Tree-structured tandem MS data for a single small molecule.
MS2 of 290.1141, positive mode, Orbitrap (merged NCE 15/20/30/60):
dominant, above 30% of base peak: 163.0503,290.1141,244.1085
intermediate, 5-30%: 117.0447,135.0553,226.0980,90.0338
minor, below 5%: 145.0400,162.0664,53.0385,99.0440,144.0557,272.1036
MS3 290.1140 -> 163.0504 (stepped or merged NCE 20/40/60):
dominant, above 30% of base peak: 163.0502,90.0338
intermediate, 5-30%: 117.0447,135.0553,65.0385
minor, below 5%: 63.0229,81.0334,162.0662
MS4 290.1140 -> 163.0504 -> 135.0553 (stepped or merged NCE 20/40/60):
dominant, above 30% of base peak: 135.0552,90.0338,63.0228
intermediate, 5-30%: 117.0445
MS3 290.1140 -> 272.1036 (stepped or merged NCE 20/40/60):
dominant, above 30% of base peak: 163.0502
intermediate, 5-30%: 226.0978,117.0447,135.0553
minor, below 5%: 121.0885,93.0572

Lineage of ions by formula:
C14H16N3O4+ -(H2O)-> C14H14N3O3+
Which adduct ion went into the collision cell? [M+H]+. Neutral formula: C14H15N3O4. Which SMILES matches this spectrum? O=C(NC1(C(=O)O)CCOCC1)c1cn2ccccc2n1.
